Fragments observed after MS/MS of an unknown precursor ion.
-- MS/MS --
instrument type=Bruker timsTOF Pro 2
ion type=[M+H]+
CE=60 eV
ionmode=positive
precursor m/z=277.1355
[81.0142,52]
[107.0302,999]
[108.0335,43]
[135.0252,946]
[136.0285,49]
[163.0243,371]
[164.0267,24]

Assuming [M+H]+, subtracting the adduct gives 277.1355 - 1.0073 = 276.1282 Da for the neutral.
formula_candidates=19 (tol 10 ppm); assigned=C15H17FN2O2; error=+3.0 ppm; rdbe=8
Candidate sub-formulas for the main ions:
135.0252 C8H4FO+, loss of C7H14N2O
107.0302 C7H4F+, loss of C8H14N2O2
Best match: 1-(7-fluoro-1-benzofuran-4-carbonyl)-N-methylpiperidin-4-amine (C15H17FN2O2), SMILES CNC1CCN(C(=O)c2ccc(F)c3occc23)CC1
Alternative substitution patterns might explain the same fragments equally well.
